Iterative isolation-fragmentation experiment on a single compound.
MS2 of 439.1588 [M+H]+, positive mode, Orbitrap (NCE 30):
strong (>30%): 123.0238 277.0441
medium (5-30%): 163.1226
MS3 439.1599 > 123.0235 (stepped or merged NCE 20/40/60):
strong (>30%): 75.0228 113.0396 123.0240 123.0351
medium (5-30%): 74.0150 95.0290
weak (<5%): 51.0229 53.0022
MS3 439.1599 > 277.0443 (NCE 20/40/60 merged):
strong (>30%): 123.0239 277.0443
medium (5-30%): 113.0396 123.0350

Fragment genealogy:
C23H24FN4O2S+ -(C16H20N4OS)-> C7H4FO+
C23H24FN4O2S+ -(C10H14N2)-> C13H10FN2O2S+
1. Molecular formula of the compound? C23H23FN4O2S
2. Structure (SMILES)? O=C(Nc1nc(CCC(=O)N2CCN(c3ccccc3)CC2)cs1)c1ccc(F)cc1
